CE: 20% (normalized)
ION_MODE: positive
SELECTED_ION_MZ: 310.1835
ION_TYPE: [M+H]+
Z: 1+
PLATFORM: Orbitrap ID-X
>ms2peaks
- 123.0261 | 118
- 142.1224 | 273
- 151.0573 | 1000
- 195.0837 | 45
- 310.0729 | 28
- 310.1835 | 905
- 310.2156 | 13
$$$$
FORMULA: C17H27NO2S
FRAGMENTS: 151.0573 C9H11S+; 142.1224 C8H16NO+; 123.0261 C7H7S+
RDBE: 5
GROUPS: tertiary amine, thioether, benzene ring, morpholine
SMILES: Cc1ccc(SCCOCCN2CC(C)OC(C)C2)cc1
